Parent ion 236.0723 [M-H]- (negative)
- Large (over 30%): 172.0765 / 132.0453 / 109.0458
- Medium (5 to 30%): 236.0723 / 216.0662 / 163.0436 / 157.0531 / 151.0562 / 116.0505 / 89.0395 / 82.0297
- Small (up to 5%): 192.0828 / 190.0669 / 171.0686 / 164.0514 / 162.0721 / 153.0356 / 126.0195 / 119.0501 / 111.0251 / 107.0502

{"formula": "C12H12FNO3", "fragments": "216.0662 C12H10NO3-, 172.0765 C11H10NO-, 163.0436 C9H6FNO-, 157.0531 C10H7NO-, 132.0453 C8H6NO-, 116.0505 C8H6N-, 109.0458 C7H6F-, 89.0395 C7H5-", "neutral_losses": "FH (hydrogen fluoride) to 216.0662", "smiles": "c1cc(F)c(C(=O)NC2(C(=O)O)CC2)cc1C", "instrument": "Orbitrap ID-X", "collision_energy": "NCE 45"}
